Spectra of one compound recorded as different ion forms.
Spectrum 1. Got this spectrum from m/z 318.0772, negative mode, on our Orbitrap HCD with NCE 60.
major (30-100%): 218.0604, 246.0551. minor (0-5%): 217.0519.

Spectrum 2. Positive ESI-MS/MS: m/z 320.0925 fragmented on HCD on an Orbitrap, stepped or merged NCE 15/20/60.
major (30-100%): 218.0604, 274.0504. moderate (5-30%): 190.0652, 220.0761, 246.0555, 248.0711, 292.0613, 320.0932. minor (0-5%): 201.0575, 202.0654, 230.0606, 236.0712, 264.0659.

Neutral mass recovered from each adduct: 319.0845 from 318.0772 as [M-H]-, 319.0852 from 320.0925 as [M+H]+.
- Composition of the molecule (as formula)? C19H13NO4
- What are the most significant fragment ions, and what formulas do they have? from the [M-H]- precursor, 246.0551 C16H8NO2-; 218.0604 C15H8NO-
- Library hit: NQDI-1
- Resolved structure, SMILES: CCOC(=O)c1c2c3c(cccc3[nH]c1=O)C(=O)c1ccccc1-2
